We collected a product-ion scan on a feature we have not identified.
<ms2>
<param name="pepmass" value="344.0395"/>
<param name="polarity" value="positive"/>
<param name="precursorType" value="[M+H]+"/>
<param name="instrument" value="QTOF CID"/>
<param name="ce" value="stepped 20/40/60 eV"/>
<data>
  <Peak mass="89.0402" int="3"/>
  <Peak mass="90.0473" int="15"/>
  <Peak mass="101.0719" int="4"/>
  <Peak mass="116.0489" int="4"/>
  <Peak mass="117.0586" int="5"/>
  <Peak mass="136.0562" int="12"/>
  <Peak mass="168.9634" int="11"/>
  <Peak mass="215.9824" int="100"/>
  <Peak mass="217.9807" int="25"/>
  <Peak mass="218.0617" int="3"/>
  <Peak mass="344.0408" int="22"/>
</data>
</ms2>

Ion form [M+H]+; neutral M computed as 344.0395 - 1.0073 = 343.0322.
Allowing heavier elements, C13H15BrFN3O2 fits at -2.8 ppm (RDBE 7).
Annotated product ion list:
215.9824 C8H8BrFN+, loss of C5H8N2O2
168.9634 C7H6Br+, loss of C6H10FN3O2
136.0562 C8H7FN+, loss of C5H9BrN2O2
116.0489 C8H6N+, loss of C5H10BrFN2O2
101.0719 C4H9N2O+, loss of C9H7BrFNO
Likely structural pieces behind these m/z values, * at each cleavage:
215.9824 *CNc1ccc(Br)c(C)c1F
168.9634 *c1ccc(Br)c(C)c1*
136.0562 *CNc1ccc(*)c(C)c1F
101.0719 *N1CCNC(=O)C1
Formula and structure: C13H15BrFN3O2; Cc1c(Br)ccc(NCC(=O)N2CCNC(=O)C2)c1F
